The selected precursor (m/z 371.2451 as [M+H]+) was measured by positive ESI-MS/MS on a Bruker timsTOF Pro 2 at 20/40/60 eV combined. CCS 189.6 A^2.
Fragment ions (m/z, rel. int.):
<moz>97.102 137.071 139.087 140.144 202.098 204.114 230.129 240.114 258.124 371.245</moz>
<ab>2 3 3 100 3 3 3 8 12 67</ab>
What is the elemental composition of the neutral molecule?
C21H30N4O2
Which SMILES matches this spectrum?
Cc1c(NC(=O)C(C)N2CC(C)CC(C)C2)c(=O)n(-c2ccccc2)n1C
